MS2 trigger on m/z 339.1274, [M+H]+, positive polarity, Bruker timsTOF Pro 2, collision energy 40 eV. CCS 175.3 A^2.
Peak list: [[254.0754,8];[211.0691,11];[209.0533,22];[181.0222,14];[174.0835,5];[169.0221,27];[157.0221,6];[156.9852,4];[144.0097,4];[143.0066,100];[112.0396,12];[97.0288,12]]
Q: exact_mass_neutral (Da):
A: 338.1197
Q: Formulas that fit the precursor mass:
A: C14H23FO6S (+0.5 ppm), C17H20ClFN2O2 (+1.2 ppm), C16H23N2O2PS (-4.9 ppm), C19H19N2O2P (+5.1 ppm); 68 CHNOPSFCl formulas within 10 ppm
Q: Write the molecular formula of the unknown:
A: C17H20ClFN2O2
Q: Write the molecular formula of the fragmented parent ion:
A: C17H21ClFN2O2+
Q: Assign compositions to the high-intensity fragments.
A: 209.0533 C12H11ClF+; 169.0221 C9H7ClF+; 143.0066 C7H5ClF+
Q: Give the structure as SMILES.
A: NC(=O)C1(C(=O)NCC2(c3cccc(Cl)c3F)CCCC2)CC1
